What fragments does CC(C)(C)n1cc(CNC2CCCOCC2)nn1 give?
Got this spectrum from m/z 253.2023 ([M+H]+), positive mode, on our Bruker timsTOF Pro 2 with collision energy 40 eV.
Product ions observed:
mz,intensity,formula
77.039,6,
79.055,39,C6H7+
80.051,3,C5H6N+
81.071,100,C6H9+
82.041,8,C3H4N3+
82.066,5,C5H8N+
83.061,4,
84.082,10,C5H10N+
91.054,2,
94.066,12,C6H8N+
95.074,11,C6H9N+
97.065,2,C6H9O+
99.067,5,C3H7N4+
99.081,13,C6H11O+
108.082,6,C7H10N+
110.098,3,C7H12N+
111.067,5,C4H7N4+
128.107,2,C7H14NO+
197.140,3,C9H17N4O+
Collision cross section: 166.0
